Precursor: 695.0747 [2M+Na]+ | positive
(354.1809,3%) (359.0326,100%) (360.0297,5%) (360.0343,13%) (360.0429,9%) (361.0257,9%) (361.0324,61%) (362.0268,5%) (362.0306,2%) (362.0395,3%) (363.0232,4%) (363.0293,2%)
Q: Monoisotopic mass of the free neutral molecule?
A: 336.0432
Q: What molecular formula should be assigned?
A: C16H14Cl2N2O2
Q: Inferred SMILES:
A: c1(Cl)cccc(Cl)c1CC(=O)N(CC(N)=O)c1ccccc1
Q: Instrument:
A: Bruker timsTOF Pro 2
Q: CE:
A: 40 eV
Q: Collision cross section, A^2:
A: 246.0
